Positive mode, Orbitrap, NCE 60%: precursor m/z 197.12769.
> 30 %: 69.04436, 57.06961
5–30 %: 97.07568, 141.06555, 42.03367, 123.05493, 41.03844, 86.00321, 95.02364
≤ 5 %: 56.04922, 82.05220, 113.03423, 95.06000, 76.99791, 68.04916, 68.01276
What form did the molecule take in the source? [M+H]+
Which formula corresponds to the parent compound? C10H16N2O2
Identify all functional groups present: carboxylic acid, pyrazole
Putative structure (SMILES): CCc1c(C(=O)O)cnn1C(C)(C)C
